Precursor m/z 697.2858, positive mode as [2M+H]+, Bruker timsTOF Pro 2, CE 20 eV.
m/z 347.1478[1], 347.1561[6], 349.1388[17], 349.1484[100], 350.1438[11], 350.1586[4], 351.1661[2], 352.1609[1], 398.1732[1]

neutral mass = 348.1398
formula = C17H18F2N4O2
